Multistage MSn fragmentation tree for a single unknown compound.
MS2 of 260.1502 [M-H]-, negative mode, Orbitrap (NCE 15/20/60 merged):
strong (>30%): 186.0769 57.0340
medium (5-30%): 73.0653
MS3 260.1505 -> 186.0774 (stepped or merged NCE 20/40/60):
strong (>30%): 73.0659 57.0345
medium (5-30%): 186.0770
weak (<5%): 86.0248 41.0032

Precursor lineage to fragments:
C12H22NO5- -(C4H10O)-> C8H12NO4-
- Elemental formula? C12H23NO5
- Name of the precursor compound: Boc-Ser(tBu)-OH
- Structure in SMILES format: CC(C)(C)OCC(NC(=O)OC(C)(C)C)C(=O)O
